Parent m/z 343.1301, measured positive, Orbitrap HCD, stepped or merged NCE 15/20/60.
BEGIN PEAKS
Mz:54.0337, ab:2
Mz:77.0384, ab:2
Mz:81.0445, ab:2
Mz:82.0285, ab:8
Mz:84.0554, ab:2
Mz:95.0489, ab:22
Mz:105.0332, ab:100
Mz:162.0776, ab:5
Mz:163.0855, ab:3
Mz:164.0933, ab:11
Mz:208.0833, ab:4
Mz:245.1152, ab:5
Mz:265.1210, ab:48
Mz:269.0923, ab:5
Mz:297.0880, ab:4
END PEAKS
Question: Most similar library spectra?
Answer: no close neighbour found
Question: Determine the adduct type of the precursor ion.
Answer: [M+H]+
Question: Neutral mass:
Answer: 342.1216
Question: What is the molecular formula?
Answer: C18H18N2O5
Question: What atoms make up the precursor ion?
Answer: C18H19N2O5+
Question: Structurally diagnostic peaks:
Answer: 105.0332 = benzoyl, 77.0384 = phenyl
Question: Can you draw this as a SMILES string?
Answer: O=C(NC(Cc1ccc([N+](=O)[O-])cc1)C(=O)OCC)c1ccccc1
